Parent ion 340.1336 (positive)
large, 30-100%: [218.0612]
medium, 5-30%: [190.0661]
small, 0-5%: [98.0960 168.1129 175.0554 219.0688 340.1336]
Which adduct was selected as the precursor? [M+H]+
Exact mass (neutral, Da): 339.1271
Formula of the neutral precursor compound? C20H18FNO3
m/z 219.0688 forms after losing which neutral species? C8H9O
So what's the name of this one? 5-[(3,4-dimethylphenoxy)methyl]-N-(4-fluorophenyl)furan-2-carboxamide
Which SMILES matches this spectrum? Cc1ccc(OCc2ccc(C(=O)Nc3ccc(F)cc3)o2)cc1C
Instrument: Orbitrap ID-X
CE: NCE 20
